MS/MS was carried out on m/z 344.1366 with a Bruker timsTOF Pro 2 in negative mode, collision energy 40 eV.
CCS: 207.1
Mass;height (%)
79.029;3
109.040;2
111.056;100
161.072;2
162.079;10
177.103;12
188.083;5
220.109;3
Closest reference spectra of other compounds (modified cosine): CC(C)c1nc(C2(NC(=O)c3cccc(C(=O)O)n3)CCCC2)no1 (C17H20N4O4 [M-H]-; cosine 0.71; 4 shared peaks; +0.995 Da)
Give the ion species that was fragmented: [M-H]-
Anyone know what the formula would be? C16H19N5O4
Precursor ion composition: C16H18N5O4-
Which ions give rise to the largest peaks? 188.083 C10H10N3O-; 177.103 C10H13N2O-; 111.056 C5H7N2O-
What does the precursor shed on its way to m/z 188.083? C6H8N2O3
Q: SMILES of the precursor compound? CC(C)c1nc(C2(NC(=O)c3cnc(C(=O)O)cn3)CCCC2)no1
